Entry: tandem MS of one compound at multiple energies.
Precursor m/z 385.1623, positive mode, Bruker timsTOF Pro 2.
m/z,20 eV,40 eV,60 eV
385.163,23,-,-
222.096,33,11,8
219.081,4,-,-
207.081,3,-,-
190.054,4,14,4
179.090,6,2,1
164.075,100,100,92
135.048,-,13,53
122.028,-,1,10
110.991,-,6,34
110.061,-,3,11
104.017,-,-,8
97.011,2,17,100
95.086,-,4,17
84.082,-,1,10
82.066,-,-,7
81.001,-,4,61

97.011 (C5H5S+) becomes the base peak at high energy, while 164.075 (C6H14NO2S+) holds that role at low energy.
1. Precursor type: [M+H]+
2. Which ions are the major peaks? 222.096 C12H16NOS+, 190.054 C7H12NO3S+, 164.075 C6H14NO2S+, 135.048 C5H11O2S+, 122.028 C3H8NO2S+, 110.061 C6H8NO+, 97.011 C5H5S+, 95.086 C7H11+
3. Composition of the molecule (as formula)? C18H28N2O3S2
4. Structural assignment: CC1CN(C(=O)NCC2(c3cccs3)CCCCC2)CCS(=O)(=O)C1
5. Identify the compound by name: 6-methyl-1,1-dioxo-N-{[1-(thiophen-2-yl)cyclohexyl]methyl}-1lambda6,4-thiazepane-4-carboxamide
